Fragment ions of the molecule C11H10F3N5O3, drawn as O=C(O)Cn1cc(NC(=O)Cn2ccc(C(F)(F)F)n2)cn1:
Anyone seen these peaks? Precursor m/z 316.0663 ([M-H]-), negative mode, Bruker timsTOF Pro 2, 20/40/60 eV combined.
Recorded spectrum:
| m/z | rel. int. | ion |
|---|---|---|
| 316.0679 | 26 | C11H9F3N5O3- |
| 272.0767 | 97 | C10H9F3N5O- |
| 252.0697 | 12 | C10H8F2N5O- |
| 232.0644 | 15 | C10H7FN5O- |
| 149.0326 | 30 | C5H4F3N2- |
| 135.0176 | 62 | C4H2F3N2- |
| 129.0271 | 100 | C5H3F2N2- |
| 122.0361 | 36 | C5H4N3O- |
Ion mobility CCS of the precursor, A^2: 163.2
